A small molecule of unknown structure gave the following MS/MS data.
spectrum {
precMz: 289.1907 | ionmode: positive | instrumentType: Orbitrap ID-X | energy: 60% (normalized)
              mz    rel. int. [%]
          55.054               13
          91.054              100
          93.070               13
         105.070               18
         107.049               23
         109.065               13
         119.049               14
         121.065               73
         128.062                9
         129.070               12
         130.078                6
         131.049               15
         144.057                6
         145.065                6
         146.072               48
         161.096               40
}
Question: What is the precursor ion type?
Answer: [M+H]+
Question: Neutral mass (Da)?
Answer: 288.1838
Question: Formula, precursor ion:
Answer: C17H25N2O2+
Question: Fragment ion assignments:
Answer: 161.096 C11H13O+, 146.072 C10H10O+, 131.049 C9H7O+, 121.065 C8H9O+, 119.049 C8H7O+, 107.049 C7H7O+, 105.070 C8H9+, 91.054 C7H7+
Question: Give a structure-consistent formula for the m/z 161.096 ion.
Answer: C11H13O+
Question: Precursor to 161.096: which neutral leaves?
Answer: C6H12N2O
Question: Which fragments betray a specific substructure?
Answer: 91.054 = benzyl/tropylium
Question: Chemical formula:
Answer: C17H24N2O2
Question: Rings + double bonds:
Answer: 7
Question: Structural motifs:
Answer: amide, methoxy, tertiary amine, benzene ring, pyrrolidine
Question: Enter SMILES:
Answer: COc1ccccc1C1CCCN1CC(=O)NCC1CC1
